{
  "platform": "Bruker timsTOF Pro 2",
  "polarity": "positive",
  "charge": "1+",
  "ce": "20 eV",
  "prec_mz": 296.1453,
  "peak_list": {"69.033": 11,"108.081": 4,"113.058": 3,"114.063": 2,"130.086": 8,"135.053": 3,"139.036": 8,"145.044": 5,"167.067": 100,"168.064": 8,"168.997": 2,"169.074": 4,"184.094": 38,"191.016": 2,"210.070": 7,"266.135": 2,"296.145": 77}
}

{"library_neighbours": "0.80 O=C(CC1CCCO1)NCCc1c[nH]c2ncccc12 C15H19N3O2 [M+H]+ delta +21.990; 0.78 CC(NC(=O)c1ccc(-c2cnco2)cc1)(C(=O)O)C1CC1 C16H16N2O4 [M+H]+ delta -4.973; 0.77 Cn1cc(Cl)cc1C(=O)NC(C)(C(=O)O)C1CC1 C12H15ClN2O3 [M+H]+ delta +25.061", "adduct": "[M+H]+", "formula": "C16H19F2NO2", "precursor_ion": "C16H20F2NO2+", "rdbe": "7", "groups": "amide, benzene ring, aryl fluoride", "smiles": "O=C(CC1CCOC1)NC(c1cc(F)ccc1F)C1CC1"}
